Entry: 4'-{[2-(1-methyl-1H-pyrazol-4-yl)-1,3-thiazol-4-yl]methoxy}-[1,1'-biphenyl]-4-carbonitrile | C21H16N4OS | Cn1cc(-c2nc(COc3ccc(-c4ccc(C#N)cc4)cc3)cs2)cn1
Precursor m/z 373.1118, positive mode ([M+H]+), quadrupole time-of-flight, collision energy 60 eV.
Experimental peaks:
#1 70.9961 (0.19)
#2 108.0562 (1.00)
#3 162.0123 (0.07) <C7H4N3S+>
#4 164.0283 (0.04) <C7H6N3S+>
#5 178.0437 (0.12) <C8H8N3S+>
#6 179.0516 (0.17)
